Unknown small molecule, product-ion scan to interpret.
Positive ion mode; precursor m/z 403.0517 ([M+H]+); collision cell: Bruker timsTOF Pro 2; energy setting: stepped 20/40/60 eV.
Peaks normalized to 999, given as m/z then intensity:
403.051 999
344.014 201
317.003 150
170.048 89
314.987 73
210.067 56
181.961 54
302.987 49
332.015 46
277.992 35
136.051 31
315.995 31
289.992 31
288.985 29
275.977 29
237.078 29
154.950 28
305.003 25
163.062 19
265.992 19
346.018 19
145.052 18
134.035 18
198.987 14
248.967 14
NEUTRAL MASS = 402.0440
PRECURSOR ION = C16H16BrN6O2+
FRAGMENTS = 344.014 C14H11BrN5O+; 332.015 C13H11BrN5O+; 314.987 C13H8BrN4O+; 170.048 C8H4N5+; 136.051 C6H6N3O+
FORMULA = C16H15BrN6O2
RDBE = 12
GROUPS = amide, aniline nitrogen, benzene ring, pyrazole, pyrimidine, aryl bromide
SMILES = CNC(=O)Cn1cc(Nc2cc(Oc3ccccc3Br)ncn2)cn1
